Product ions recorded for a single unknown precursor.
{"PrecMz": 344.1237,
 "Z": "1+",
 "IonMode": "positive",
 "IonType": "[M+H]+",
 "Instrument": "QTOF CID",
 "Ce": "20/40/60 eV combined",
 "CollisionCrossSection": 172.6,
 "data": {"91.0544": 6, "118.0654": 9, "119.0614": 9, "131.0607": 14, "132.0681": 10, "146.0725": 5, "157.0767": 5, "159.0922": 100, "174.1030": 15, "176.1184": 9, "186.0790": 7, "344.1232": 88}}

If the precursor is [M+H]+, then M = 344.1237 - 1.0073 = 343.1164 Da.
Formula: C18H18FN3OS, +2.8 ppm, RDBE 11 (one of 71 candidates at 10 ppm).
Can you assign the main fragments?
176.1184 C10H14N3+, loss of C8H5FOS
174.1030 C10H12N3+, loss of C8H7FOS
159.0922 C10H11N2+, loss of C8H8FNOS
132.0681 C8H8N2+, loss of C10H11FNOS
131.0607 C8H7N2+, loss of C10H12FNOS
Bond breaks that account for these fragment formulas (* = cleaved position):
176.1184 *NCc1nc2ccccc2n1CC
174.1030 *NCc1nc2ccccc2n1CC
159.0922 *Cc1nc2ccccc2n1CC
The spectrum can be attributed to N-[(1-ethyl-1H-1,3-benzodiazol-2-yl)methyl]-2-[(4-fluorophenyl)sulfanyl]acetamide, C18H18FN3OS, CCn1c(CNC(=O)CSc2ccc(F)cc2)nc2ccccc21.
